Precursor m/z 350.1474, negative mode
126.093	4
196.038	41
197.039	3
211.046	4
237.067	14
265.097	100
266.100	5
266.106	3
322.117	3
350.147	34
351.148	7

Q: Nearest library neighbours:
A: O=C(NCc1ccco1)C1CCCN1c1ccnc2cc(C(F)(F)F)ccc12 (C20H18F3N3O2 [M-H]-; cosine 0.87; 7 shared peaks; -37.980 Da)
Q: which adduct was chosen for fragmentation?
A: [M-H]-
Q: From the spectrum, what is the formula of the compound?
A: C18H20F3N3O
Q: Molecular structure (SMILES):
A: CCCNC(=O)C1CCCN1c1cc(C(F)(F)F)nc2ccccc12
Q: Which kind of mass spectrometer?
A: Bruker timsTOF Pro 2
Q: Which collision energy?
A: 20 eV
Q: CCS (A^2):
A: 178.4
